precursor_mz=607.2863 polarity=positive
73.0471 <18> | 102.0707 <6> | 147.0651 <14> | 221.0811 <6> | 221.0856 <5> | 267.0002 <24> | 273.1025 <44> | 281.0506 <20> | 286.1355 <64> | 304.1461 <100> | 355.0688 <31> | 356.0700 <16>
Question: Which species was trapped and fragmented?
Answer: [2M+H]+
Question: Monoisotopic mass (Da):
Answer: 303.1383
Question: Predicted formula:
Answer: C16H18FN3O2
Question: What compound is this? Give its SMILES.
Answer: CNCC1CC(F)CN1C(=O)c1cc2ccccc2c(=O)[nH]1
Question: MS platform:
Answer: Bruker timsTOF Pro 2
Question: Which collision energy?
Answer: stepped 20/40/60 eV
Question: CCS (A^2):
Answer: 248.6
